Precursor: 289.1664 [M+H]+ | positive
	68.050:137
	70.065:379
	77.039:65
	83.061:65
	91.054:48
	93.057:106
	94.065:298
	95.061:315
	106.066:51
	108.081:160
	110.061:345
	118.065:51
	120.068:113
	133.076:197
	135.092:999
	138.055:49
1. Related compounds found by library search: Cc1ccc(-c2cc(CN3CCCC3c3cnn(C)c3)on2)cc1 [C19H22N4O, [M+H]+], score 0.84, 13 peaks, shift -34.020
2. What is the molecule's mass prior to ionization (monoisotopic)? 288.1586
3. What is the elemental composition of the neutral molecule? C15H20N4O2
4. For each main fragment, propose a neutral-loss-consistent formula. 135.092 C8H11N2+; 133.076 C8H9N2+; 110.061 C6H8NO+; 108.081 C7H10N+; 95.061 C5H7N2+; 94.065 C6H8N+; 70.065 C4H8N+; 68.050 C4H6N+
5. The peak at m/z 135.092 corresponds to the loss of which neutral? C7H10N2O2
6. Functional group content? amide, pyrrolidine, pyrazole
7. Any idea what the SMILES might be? Cc1noc(C)c1CC(=O)N1CCCC1c1cnn(C)c1
8. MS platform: Bruker timsTOF Pro 2
9. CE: 40 eV
10. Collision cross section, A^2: 166.3
